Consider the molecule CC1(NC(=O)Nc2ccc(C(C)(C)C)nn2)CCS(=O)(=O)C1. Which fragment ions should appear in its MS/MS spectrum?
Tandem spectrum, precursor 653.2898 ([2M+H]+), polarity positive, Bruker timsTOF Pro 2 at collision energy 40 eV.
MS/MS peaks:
149.060, int 6;
152.118, int 10;
178.099, int 14;
327.147, int 100
